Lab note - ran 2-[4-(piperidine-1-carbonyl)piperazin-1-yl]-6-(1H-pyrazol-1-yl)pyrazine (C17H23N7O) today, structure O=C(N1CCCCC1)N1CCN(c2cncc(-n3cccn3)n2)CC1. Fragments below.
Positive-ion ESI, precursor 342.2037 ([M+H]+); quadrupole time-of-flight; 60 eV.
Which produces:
67.0549 7 C5H7+
69.0701 100 C5H9+
70.0288 7 C3H4NO+
70.0652 7 C4H8N+
84.0808 18 C5H10N+
93.0449 14 C5H5N2+
112.0761 75 C6H10NO+
119.0354 16
145.0517 6 C7H5N4+
187.0751 5
188.0926 7 C9H10N5+
215.1048 5 C10H11N6+
